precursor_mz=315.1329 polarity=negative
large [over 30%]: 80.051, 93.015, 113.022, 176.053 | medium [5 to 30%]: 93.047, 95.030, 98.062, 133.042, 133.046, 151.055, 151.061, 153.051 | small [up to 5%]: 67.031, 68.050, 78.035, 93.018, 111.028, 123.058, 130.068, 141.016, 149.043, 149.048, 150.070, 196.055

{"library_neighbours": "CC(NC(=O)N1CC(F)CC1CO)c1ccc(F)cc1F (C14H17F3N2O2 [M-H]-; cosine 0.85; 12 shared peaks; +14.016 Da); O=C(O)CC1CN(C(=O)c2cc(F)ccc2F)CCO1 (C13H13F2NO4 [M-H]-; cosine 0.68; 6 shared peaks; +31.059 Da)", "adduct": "[M-H]-", "formula": "C15H19F3N2O2", "precursor_ion": "C15H18F3N2O2-", "smiles": "CCC(NC(=O)N1CC(F)CC1CO)c1ccc(F)cc1F", "instrument": "Bruker timsTOF Pro 2", "collision_energy": "40 eV", "ccs": "170.7"}
